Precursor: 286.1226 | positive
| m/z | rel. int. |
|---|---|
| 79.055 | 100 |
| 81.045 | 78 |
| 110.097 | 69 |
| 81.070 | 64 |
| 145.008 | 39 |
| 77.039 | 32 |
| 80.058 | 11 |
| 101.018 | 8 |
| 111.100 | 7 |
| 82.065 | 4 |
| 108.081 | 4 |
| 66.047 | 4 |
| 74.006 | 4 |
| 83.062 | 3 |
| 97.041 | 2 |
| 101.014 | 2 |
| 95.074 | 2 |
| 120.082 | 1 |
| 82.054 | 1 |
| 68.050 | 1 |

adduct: [M+H]+
candidate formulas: C12H19N3O3S (+2.1 ppm), C10H24NO4PS (-3.7 ppm), C7H20ClN7OS (+5.1 ppm), C9H18ClF2N5O (-5.2 ppm), C9H23N3O3S2 (-9.7 ppm); 29 CHNOPSFCl formulas within 10 ppm
formula: C12H19N3O3S
precursor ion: C12H20N3O3S+
rdbe: 5
smiles: C1CCC2(C1)CN(S(=O)(=O)c1cn(C)cn1)CCO2
instrument: Bruker timsTOF Pro 2
collision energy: 60 eV
ccs: 165.7
